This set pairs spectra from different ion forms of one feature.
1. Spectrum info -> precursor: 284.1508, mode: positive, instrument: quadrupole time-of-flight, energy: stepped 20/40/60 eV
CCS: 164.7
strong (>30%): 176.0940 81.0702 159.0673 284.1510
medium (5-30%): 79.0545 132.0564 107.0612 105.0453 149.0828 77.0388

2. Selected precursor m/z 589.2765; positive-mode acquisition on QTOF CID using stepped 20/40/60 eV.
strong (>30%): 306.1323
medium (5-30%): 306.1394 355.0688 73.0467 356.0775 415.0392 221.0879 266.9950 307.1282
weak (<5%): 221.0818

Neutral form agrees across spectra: 283.1435 from 284.1508 as [M+H]+, 283.1436 from 589.2765 as [2M+Na]+.
Question: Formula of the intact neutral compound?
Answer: C15H17N5O
Question: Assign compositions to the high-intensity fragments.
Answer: from the [M+H]+ precursor, 176.0940 C8H10N5+; 159.0673 C8H7N4+; 107.0612 C6H7N2+; 81.0702 C6H9+; 79.0545 C6H7+
Question: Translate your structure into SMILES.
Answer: O=C(NCc1cccnc1-n1cncn1)C1CC=CCC1
